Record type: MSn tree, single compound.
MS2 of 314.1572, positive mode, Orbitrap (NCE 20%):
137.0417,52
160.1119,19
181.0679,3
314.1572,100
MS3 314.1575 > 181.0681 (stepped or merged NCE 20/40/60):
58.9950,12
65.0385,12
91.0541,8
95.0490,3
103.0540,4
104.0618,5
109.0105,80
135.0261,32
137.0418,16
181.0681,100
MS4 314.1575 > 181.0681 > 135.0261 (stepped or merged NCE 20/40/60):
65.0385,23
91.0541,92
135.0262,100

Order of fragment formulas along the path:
C19H24NOS+ -(C9H11N)-> C10H13OS+ -(C2H6O)-> C8H7S+
{"adduct": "[M+H]+", "formula": "C19H23NOS", "smiles": "c1ccc(SCCOCCN2CCc3ccccc3C2)cc1"}
